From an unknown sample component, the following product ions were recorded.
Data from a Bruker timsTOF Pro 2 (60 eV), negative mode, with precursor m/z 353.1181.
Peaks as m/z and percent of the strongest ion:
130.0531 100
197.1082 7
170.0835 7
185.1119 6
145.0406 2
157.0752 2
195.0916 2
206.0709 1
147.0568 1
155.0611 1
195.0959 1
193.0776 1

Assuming [M-H]-, subtracting the adduct gives 353.1181 + 1.0073 = 354.1254 Da for the neutral.
Entry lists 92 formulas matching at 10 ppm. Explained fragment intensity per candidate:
C14H16F2N6O3 +0.5 ppm, 100%
C15H20FN4O3P -0.9 ppm, 100%
C19H19ClN4O +1.8 ppm, 100%
C18H19N4O2P +2.3 ppm, 100%
C17H18N6OS -2.6 ppm, 100%
NOTE: C19H19ClN4O and C14H16F2N6O3 tie on coverage -> reporting C19H19ClN4O (+1.8 ppm, RDBE 12)
Main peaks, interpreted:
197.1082 C13H13N2-, loss of C6H5ClN2O
170.0835 C11H10N2-, loss of C8H8ClN2O
130.0531 C8H6N2-, loss of C11H12ClN2O
Candidate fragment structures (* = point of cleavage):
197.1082 *CCC(CC*)Cc1nc2ccccc2[nH]1
130.0531 *Cc1nc2ccccc2[nH]1
This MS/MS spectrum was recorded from O=C(c1ccncc1Cl)N1CCC(Cc2nc3ccccc3[nH]2)CC1, which has the formula C19H19ClN4O.
